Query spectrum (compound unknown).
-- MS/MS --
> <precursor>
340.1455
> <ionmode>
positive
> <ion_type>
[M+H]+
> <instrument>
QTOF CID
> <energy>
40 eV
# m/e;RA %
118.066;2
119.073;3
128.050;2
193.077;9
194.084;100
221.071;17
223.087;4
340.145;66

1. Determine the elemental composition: C22H17N3O
2. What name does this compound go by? 1-[4-(2,3-dihydro-1H-indole-1-carbonyl)phenyl]-1H-1,3-benzodiazole
3. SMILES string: O=C(c1ccc(-n2cnc3ccccc32)cc1)N1CCc2ccccc21
